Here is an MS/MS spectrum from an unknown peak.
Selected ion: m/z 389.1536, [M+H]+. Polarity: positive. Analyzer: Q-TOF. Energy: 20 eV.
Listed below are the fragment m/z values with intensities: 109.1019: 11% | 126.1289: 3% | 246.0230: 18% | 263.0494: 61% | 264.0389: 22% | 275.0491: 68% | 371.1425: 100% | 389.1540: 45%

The [M+H]+ assignment implies a neutral mass of 389.1536 - 1.0073 = 388.1463 Da.
Taking C20H24N2O4S from the 125 candidates at 10 ppm (+1.7 ppm error, RDBE 10).
Candidate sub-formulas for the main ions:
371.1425 C20H23N2O3S+, loss of water (H2O)
275.0491 C13H11N2O3S+, loss of C7H14O
246.0230 C12H8NO3S+, loss of C8H17NO
109.1019 C8H13+, loss of C12H12N2O4S
Assign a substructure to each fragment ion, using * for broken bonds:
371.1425 *C1(CCC)CCN(C(=O)c2csc(-c3ccc4c(c3)OCCO4)n2)CC1
246.0230 *C(=O)c1csc(-c2ccc3c(c2)OCCO3)n1
Identified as C1COc2cc(-c3nc(C(=O)N4CCC(O)(CCC)CC4)cs3)ccc2O1 (molecular formula C20H24N2O4S).
